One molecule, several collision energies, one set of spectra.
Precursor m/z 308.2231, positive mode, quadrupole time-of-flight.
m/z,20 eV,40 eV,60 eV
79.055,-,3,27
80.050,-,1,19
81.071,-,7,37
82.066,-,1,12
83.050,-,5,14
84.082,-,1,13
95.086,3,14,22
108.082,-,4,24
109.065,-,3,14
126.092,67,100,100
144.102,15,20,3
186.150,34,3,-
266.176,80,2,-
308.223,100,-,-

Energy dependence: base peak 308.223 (C18H30NO3+) at low CE -> 126.092 (C7H12NO+) at high CE.
1. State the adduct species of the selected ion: [M+H]+
2. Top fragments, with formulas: 266.176 C15H24NO3+, 186.150 C10H20NO2+, 144.102 C7H14NO2+, 126.092 C7H12NO+, 109.065 C7H9O+, 108.082 C7H10N+, 95.086 C7H11+, 84.082 C5H10N+
3. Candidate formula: C18H29NO3
4. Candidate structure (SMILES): CC(C)OC(=O)CC1CCCN(C(=O)CC2=CCCCC2)C1
